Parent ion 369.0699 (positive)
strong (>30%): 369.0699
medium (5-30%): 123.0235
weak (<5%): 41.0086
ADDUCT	[M+H]+
CANDIDATE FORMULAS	C9H17ClF3N4O4P (-0.5 ppm), C19H13FN2O3S (-1.3 ppm), C16H11F3N2O5 (+1.7 ppm), C12H16ClF2N4O3P (+2.6 ppm), C9H14ClF5N6S (+4.6 ppm); 85 CHNOPSFCl formulas within 5 ppm
FORMULA	C19H13FN2O3S
GROUPS	ketone; thioether; benzene ring; aryl fluoride
SMILES	O=C(CSc1ccc(-c2ccc3c(c2)OCO3)nn1)c1ccc(F)cc1
INSTRUMENT	Orbitrap ID-X
COLLISION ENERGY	NCE 20%
